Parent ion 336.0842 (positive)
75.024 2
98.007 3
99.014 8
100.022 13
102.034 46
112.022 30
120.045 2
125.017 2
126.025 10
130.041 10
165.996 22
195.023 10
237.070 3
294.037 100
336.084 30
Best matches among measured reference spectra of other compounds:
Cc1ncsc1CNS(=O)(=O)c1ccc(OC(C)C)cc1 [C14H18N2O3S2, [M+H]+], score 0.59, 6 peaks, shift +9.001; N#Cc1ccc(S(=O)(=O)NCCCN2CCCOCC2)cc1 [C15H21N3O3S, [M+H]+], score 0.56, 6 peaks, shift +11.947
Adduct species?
[M+H]+
Write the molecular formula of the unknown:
C15H17N3O2S2
What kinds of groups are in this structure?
nitrile; sulfonamide; benzene ring; thiazole
Which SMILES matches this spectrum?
C(#N)c1ccc(S(=O)(=O)N(CCc2nccs2)C(C)C)cc1
Instrument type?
Bruker timsTOF Pro 2
Which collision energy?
stepped 20/40/60 eV
CCS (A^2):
175.0
